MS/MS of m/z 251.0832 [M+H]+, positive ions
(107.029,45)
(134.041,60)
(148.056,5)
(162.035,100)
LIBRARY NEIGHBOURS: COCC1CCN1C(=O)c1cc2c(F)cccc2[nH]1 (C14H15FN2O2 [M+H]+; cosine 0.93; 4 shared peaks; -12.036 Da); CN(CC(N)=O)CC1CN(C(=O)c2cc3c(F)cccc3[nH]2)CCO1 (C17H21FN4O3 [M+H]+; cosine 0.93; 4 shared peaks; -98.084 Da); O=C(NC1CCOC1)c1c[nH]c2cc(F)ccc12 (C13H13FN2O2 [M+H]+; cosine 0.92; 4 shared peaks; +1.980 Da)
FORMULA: C12H11FN2O3
FRAGMENTS: 162.035 C9H5FNO+; 134.041 C8H5FN+
NAME: 3-[(4-fluoro-1H-indol-2-yl)formamido]propanoic acid
SMILES: O=C(O)CCNC(=O)c1cc2c(F)cccc2[nH]1
INSTRUMENT: Bruker timsTOF Pro 2
COLLISION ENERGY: 40 eV
CCS: 153.7
